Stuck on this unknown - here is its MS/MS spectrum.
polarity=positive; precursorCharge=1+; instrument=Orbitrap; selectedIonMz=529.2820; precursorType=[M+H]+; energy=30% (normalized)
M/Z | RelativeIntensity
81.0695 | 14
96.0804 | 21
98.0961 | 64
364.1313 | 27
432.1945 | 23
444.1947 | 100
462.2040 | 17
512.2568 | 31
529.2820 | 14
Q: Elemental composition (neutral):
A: C29H33FN8O
Q: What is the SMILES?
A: NC1CCC(Nc2nc(Nc3ccc(C(=O)N4CCCCC4)cc3)c3ncn(-c4cccc(F)c4)c3n2)CC1
Q: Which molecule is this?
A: Purfalcamine
